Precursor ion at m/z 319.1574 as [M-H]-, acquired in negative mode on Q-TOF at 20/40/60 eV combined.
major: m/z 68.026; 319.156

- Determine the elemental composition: C19H20N4O
- Which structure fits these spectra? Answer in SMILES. Cc1cccc(-c2cccc(CNC(=O)CCn3cncn3)c2)c1
